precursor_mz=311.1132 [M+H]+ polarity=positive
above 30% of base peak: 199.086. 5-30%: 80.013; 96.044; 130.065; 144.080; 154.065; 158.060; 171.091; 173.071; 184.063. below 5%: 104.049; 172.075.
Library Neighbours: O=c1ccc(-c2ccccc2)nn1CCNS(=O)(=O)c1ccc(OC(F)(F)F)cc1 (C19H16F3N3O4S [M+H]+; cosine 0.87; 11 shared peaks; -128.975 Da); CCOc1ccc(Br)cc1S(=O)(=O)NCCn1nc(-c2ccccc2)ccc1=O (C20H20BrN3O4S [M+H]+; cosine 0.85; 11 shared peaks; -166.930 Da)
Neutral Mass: 310.1066
Formula: C16H14N4O3
Smiles: CC(C(=O)Nc1ccon1)n1nc(-c2ccccc2)ccc1=O
Instrument: Orbitrap ID-X
Collision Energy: 60% (normalized)
